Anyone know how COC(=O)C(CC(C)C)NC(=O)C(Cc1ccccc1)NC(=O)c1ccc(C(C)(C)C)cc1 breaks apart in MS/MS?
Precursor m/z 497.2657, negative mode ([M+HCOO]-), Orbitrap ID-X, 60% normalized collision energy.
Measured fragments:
176.1067:100[C11H14NO-] 242.1169:77[C15H16NO2-] 41.9980:48[CNO-] 44.9976:29[CHO2-] 155.0728:24 157.0521:19 214.1221:19[C14H16NO-] 198.1273:18[C14H16N-] 185.0468:16 199.0624:10 140.0706:8[C7H10NO2-] 115.0544:8[C9H7-] 131.0493:7[C9H7O-] 278.1531:7[C19H20NO-] 82.0654:5[C5H8N-] 256.1688:4
